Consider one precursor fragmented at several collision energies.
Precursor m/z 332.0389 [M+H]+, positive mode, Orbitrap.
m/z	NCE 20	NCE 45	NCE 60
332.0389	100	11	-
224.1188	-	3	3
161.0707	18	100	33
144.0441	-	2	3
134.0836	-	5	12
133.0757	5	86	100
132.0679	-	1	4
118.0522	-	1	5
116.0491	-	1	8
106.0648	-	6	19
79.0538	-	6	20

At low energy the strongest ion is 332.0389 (C15H15BrN3O+), but at high energy 133.0757 (C8H9N2+) outgrows it.
Fragments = 161.0707 C9H9N2O+, 134.0836 C8H10N2+, 133.0757 C8H9N2+, 79.0538 C6H7+
Formula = C15H14BrN3O
Smiles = O=C(Nc1ccccc1Br)c1ncnc2c1CCCC2
